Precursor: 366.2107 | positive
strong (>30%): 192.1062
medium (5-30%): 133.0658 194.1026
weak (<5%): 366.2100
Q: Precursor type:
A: [M+H]+
Q: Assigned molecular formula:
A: C20H31NO3S
Q: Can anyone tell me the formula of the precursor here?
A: C20H32NO3S+
Q: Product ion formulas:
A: 192.1062 C8H18NO2S+; 133.0658 C9H9O+
Q: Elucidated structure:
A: CC(C)c1ccc(CCC(=O)N(C)C2CCCCC2S(C)(=O)=O)cc1
Q: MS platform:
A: Bruker timsTOF Pro 2
Q: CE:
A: 20 eV
Q: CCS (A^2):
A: 187.0
